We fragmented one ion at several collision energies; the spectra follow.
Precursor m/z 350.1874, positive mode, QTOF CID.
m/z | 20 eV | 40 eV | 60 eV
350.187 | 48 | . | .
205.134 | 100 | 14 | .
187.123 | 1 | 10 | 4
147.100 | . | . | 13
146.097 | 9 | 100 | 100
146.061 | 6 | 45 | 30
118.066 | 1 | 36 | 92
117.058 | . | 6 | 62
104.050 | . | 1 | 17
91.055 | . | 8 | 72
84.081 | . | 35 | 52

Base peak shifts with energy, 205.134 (C12H17N2O+) first, then 146.097 (C10H12N+) at the top of the ramp.
Adduct: [M+H-CH3OH]+. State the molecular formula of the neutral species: C22H27N3O3. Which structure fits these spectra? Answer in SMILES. CN(C(=O)c1ccccc1OCC(N)=O)C1CCN(Cc2ccccc2)CC1.
